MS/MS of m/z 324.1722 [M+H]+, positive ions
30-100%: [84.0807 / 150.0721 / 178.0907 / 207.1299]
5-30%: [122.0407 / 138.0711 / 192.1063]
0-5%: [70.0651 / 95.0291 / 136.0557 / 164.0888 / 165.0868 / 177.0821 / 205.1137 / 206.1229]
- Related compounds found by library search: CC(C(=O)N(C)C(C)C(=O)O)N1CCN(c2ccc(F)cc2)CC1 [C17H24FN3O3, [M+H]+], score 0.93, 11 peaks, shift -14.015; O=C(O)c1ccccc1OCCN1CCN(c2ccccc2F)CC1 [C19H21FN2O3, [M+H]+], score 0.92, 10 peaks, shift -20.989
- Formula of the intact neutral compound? C16H22FN3O3
- Main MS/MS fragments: 207.1299 C12H16FN2+, 192.1063 C11H13FN2+, 178.0907 C10H11FN2+, 164.0888 C10H11FN+, 150.0721 C9H9FN+, 138.0711 C8H9FN+, 122.0407 C7H5FN+, 84.0807 C5H10N+
- RDBE: 7
- Substructure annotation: carboxylic acid; amide; tertiary amine; aniline nitrogen; benzene ring; piperazine; aryl fluoride
- SMILES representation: N(C(=O)C(C)N1CCN(c2ccc(F)cc2)CC1)C(C)C(=O)O
- Which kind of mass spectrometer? Bruker timsTOF Pro 2
- Collision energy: 40 eV
- Collision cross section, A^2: 179.0
